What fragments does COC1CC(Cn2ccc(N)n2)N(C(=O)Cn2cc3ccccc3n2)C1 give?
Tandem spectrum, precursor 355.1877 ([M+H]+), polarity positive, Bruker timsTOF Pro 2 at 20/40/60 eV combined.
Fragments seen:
67.042 3 C4H5N+
77.039 10 C6H5+
80.050 7 C5H6N+
82.065 38 C5H8N+
96.056 4 C4H6N3+
103.054 4
104.050 15
114.092 56 C6H12NO+
131.061 95 C8H7N2+
142.087 15 C7H12NO2+
159.056 37 C9H7N2O+
165.114 3 C8H13N4+
192.114 5 C10H14N3O+
193.097 2 C10H13N2O2+
197.140 65 C9H17N4O+
220.109 2 C11H14N3O2+
237.135 58 C11H17N4O2+
272.140 23 C15H18N3O2+
355.188 100 C18H23N6O2+
Collision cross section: 179.2
